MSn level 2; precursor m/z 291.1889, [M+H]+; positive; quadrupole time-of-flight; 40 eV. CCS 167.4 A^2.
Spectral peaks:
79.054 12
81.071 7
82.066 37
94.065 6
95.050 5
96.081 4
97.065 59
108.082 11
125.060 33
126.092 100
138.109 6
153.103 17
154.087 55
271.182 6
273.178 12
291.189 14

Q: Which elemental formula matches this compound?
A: C14H24F2N2O2
Q: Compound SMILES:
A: CC(F)(F)C(C)(C)CNC(=O)C12CNCC1CCOC2
